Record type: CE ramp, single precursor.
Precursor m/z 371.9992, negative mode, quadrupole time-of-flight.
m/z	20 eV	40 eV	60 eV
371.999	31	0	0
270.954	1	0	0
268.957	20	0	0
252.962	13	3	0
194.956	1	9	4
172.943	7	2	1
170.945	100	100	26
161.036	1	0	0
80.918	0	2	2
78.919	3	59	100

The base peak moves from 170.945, C6H4BrO-, at the lowest energy to 78.919, Br-, at the highest.
1. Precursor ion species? [M-H]-
2. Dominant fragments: 170.945 C6H4BrO-, 78.919 Br-
3. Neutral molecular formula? C16H12BrN3O3
4. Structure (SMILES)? O=C(COc1ccc(Br)cc1)Nc1nonc1-c1ccccc1
